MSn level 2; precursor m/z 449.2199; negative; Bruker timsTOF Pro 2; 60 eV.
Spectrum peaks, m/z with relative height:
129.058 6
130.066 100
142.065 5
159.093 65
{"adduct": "[M+HCOO]-", "neutral_mass": "404.2212", "candidate_formulas": "C24H28N4O2 (+1.2 ppm), C14H29FN10OS (-3.4 ppm), C24H33FO2S (+7.8 ppm), C16H29FN6O5 (+8.3 ppm); 77 CHNOPSFCl formulas within 10 ppm", "formula": "C24H28N4O2", "smiles": "O=C(NCCc1cc2ccccc2[nH]1)NC1CCCN(C(=O)Cc2ccccc2)C1"}
